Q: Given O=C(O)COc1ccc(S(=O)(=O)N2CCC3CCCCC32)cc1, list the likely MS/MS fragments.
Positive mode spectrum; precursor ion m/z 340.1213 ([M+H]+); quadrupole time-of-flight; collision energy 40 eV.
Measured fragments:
ProductMz;I %
215.002;100
179.046;72
151.039;56
167.034;44
109.029;35
93.034;13
109.102;7
77.039;5
